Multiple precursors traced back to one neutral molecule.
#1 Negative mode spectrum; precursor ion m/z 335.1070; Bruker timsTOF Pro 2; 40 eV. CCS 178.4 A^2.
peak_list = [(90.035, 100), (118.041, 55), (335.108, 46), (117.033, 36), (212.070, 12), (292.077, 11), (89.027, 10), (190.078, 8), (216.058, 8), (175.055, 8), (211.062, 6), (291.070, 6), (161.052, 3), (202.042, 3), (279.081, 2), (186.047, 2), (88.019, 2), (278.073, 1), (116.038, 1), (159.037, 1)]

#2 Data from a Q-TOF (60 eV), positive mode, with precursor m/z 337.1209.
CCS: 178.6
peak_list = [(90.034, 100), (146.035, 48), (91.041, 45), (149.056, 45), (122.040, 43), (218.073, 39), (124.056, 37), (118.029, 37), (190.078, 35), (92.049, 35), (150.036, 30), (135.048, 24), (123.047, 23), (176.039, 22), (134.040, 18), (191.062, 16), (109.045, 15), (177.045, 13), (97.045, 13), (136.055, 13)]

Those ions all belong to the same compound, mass 336.1143 from 335.1070 as [M-H]-; 336.1136 from 337.1209 as [M+H]+.
FORMULA: C17H13FN6O
FRAGMENTS: from the [M-H]- precursor, 216.058 C11H7FN3O-; 190.078 C10H9FN3-; 161.052 C9H6FN2-; 118.041 C6H4N3-
SMILES: Cn1cnc(-c2ccc(F)cc2)c1NC(=O)c1cccc2nn[nH]c12
NAME: N-[4-(4-fluorophenyl)-1-methyl-1H-imidazol-5-yl]-1H-1,2,3-benzotriazole-7-carboxamide
